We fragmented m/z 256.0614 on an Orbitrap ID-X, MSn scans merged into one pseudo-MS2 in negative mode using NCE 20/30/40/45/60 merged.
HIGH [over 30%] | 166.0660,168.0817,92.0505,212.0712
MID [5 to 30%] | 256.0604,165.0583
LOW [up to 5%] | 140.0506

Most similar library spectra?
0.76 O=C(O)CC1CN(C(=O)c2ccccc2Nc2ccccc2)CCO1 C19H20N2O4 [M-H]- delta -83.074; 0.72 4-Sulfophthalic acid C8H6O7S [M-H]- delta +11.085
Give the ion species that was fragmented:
[M-H]-
Monoisotopic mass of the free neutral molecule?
257.0688
Formulas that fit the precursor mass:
C12H13F2NOS (+0.3 ppm), C14H11NO4 (-0.5 ppm), C7H11N7O2S (-3.2 ppm), C15H12FNS (+4.8 ppm); 13 CHNOPSFCl formulas within 5 ppm
Formula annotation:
C14H11NO4
Peak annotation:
168.0817 C12H10N-, 166.0660 C12H8N-, 92.0505 C6H6N-
Assigned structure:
O=C(O)c1ccc(Nc2ccc(C(=O)O)cc2)cc1
Compound:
4,4'-Iminodibenzoic acid
